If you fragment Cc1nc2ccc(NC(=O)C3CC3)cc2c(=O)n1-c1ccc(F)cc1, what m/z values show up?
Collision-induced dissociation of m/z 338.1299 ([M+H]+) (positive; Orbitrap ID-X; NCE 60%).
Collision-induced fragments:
strong (>30%): 136.0553
medium (5-30%): 270.1039 338.1305 296.0834 271.0881 123.0348 269.0963
weak (<5%): 69.0330 133.0756 310.1355 203.0815 107.0600
